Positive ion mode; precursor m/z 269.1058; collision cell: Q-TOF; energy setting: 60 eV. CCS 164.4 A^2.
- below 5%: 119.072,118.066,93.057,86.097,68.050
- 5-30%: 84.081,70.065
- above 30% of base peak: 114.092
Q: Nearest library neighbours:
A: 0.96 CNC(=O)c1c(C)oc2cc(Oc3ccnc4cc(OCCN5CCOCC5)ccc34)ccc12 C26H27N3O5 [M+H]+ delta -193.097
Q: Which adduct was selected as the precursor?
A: [M+H]+
Q: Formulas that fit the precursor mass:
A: C10H18ClFN2O3 (-1.8 ppm), C13H17ClN2O2 (+2.5 ppm), C11H16N4O2S (-3.3 ppm), C8H18Cl2N6 (+5.7 ppm); 23 CHNOPSFCl formulas within 10 ppm
Q: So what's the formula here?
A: C13H17ClN2O2
Q: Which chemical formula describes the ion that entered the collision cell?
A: C13H18ClN2O2+
Q: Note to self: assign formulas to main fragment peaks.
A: 114.092 C6H12NO+, 84.081 C5H10N+, 70.065 C4H8N+
Q: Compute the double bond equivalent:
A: 6
Q: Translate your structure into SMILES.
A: CC(C(=O)Nc1cccc(Cl)c1)N1CCOCC1
Q: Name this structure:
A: N-(3-chlorophenyl)-2-(morpholin-4-yl)propanamide
